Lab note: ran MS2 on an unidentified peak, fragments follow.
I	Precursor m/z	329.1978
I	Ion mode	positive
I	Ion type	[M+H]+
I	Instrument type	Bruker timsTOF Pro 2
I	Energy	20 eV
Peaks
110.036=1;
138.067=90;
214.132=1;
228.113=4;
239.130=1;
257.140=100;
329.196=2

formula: C18H24N4O2
smiles: CCn1nc(C)c(C(=O)N2CC(c3ccccc3)OCC2(C)C)n1
name: 4-(2-ethyl-5-methyl-2H-1,2,3-triazole-4-carbonyl)-5,5-dimethyl-2-phenylmorpholine
